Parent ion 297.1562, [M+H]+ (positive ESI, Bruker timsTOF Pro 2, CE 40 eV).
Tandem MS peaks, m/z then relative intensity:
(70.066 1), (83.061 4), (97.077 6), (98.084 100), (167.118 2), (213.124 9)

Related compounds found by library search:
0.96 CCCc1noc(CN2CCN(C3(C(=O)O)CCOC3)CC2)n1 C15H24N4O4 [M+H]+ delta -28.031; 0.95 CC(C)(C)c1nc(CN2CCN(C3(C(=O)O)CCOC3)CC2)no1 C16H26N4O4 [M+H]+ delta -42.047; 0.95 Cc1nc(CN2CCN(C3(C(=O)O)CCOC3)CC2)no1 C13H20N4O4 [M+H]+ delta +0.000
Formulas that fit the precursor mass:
C13H20N4O4 (+1.6 ppm), C12H23F2N2O2P (+8.1 ppm), C15H24ClF3 (-9.9 ppm); 22 CHNOPSFCl formulas within 10 ppm
Best-fit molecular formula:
C13H20N4O4
Label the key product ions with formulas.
213.124 C10H17N2O3+, 98.084 C5H10N2+, 97.077 C5H9N2+, 83.061 C4H7N2+
How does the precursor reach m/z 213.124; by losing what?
C3H4N2O
Anyone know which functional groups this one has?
carboxylic acid; tertiary amine; piperazine
Please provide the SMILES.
C(=O)(O)C1(N2CCN(Cc3nc(C)no3)CC2)CCOC1
